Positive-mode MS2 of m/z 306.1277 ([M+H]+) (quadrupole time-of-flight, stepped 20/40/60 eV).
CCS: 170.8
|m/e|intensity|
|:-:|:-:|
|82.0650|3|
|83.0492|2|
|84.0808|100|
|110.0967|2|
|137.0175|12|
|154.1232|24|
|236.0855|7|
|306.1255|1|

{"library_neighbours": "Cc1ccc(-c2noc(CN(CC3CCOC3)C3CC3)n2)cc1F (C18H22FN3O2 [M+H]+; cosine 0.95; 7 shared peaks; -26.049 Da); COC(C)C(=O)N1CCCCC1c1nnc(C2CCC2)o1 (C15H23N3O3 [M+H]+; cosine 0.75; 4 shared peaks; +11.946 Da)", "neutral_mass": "305.1198", "formula": "C15H19N3O2S", "precursor_ion": "C15H20N3O2S+", "groups": "tertiary amine; thiophene", "smiles": "c1cc(-c2noc(CN(CC3CCOC3)C3CC3)n2)cs1"}
